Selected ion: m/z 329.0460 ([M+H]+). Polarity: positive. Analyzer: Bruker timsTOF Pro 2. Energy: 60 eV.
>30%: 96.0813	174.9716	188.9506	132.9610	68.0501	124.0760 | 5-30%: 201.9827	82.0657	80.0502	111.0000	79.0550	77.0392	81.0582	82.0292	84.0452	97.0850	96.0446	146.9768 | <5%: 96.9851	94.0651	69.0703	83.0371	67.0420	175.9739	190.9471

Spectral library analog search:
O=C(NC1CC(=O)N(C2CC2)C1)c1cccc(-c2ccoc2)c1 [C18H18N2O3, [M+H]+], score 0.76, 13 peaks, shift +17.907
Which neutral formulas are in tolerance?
C14H14Cl2N2O3 (+1.8 ppm), C7H15F3N2O5S2 (+3.9 ppm), C13H5FN6O4 (+9.4 ppm), C12H7F3N4O4 (-9.8 ppm); 114 CHNOPSFCl formulas within 10 ppm
Assigned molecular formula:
C14H14Cl2N2O3
What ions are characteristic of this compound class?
77.0392 = phenyl
Which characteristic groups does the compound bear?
amide, lactam, phenol, benzene ring, aryl chloride
Proposed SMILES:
c1(Cl)cc(Cl)cc(O)c1C(=O)NC1CC(=O)N(C2CC2)C1
